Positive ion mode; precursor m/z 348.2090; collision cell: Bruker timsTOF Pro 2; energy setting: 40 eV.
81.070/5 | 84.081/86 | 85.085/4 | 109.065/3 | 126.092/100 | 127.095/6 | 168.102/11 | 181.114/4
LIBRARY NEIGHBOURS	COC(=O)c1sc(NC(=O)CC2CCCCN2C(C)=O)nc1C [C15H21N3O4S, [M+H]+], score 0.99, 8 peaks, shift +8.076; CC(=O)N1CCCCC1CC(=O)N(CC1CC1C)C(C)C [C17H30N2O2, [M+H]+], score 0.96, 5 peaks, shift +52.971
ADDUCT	[M+H]+
NEUTRAL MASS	347.2009
FORMULA	C19H26FN3O2
PRECURSOR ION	C19H27FN3O2+
RDBE	8
NAME	2-(1-acetylpiperidin-2-yl)-N-[2-fluoro-6-(pyrrolidin-1-yl)phenyl]acetamide
SMILES	CC(=O)N1CCCCC1CC(=O)Nc1c(F)cccc1N1CCCC1
